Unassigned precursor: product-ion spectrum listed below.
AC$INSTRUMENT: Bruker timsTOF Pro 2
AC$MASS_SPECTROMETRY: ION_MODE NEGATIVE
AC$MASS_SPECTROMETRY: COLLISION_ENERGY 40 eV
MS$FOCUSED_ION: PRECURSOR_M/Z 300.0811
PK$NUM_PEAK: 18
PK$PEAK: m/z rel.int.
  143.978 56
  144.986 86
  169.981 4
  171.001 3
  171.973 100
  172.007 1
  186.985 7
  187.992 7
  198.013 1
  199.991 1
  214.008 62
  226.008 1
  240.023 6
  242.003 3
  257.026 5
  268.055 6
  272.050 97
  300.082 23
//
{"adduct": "[M-H]-", "formula": "C14H17ClFNO3", "smiles": "COC1(C(C)NC(=O)c2cc(F)c(O)c(Cl)c2)CCC1"}
